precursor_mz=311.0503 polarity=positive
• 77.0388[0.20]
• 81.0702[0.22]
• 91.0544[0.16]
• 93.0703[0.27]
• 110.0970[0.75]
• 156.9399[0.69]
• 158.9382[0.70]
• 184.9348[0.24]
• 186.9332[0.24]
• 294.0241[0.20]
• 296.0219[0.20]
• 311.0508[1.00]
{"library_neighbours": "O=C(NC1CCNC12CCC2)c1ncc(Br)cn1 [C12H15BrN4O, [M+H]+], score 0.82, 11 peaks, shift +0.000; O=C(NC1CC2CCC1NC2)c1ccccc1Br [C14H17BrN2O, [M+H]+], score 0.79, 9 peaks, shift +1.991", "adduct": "[M+H]+", "formula": "C12H15BrN4O", "neutral_losses": "H3N (ammonia) to 294.0241", "smiles": "NC12CCCC1CN(C(=O)c1ncc(Br)cn1)C2", "instrument": "Bruker timsTOF Pro 2", "collision_energy": "20/40/60 eV combined", "ccs": "159.4"}
